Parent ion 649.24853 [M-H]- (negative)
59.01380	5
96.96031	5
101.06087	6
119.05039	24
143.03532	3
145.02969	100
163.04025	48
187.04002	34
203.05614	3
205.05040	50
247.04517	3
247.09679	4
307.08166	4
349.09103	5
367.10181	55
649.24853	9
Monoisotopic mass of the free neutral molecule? 650.2575. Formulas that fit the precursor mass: C23H40F5N8O4PS (+1.1 ppm), C32H42O14 (-2.5 ppm), C37H43FO5S2 (+3.4 ppm), C18H43F4N10O5PS2 (+3.8 ppm); 446 CHNOPSFCl formulas within 5 ppm. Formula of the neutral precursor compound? C32H42O14. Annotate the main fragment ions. 367.10181 C17H19O9-; 205.05040 C11H9O4-; 187.04002 C11H7O3-; 163.04025 C9H7O3-; 145.02969 C9H5O2-; 119.05039 C8H7O-; 101.06087 C5H9O2-; 59.01380 C2H3O2-. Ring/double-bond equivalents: 12. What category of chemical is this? Terpene glycosides. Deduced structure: CC(=O)OCC1(O)CCC2C(COC3OC(CO)C(O)C(O)C3OC(=O)C=Cc3ccc(O)cc3)=COC(OC(=O)CC(C)C)C21. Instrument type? Orbitrap ID-X. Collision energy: NCE 20.
